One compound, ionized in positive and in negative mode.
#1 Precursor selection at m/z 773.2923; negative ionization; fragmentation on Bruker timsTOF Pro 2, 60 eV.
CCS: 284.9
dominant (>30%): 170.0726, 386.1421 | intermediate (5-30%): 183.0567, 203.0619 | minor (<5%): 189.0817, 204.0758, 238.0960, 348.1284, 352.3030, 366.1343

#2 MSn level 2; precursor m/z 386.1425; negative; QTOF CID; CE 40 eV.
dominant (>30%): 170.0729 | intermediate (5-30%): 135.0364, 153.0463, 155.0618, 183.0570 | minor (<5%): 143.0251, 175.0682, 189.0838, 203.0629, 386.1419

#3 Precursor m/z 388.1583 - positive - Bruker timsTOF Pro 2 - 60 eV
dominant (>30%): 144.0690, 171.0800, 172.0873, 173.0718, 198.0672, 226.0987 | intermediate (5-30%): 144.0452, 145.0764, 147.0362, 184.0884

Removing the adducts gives 387.1498 from 773.2923 as [2M-H]-; 387.1498 from 386.1425 as [M-H]-; 387.1510 from 388.1583 as [M+H]+.
1. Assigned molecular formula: C22H18FN5O
2. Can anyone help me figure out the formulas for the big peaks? from the [M-H]- precursor, 183.0570 C11H7N2O-; 170.0729 C10H8N3-; 155.0618 C10H7N2-; 153.0463 C10H5N2-; 135.0364 C7H4FN2-
3. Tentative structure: N#Cc1ccc(N2CCC(C(=O)Nc3ccc(-c4cncnc4)cc3)C2)c(F)c1
